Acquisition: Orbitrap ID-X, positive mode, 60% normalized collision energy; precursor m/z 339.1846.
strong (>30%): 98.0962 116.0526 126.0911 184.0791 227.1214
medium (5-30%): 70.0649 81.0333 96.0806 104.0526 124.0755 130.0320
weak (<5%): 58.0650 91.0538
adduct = [M+H]+
candidate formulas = C16H26N4O2S (-1.0 ppm), C17H32Cl2O2 (-1.8 ppm), C9H26N10S2 (-3.0 ppm); 16 CHNOPSFCl formulas within 5 ppm
formula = C16H26N4O2S
smiles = c1(C(C)C)noc(CN2CCCC(C(=O)N3CCSCC3)C2)n1
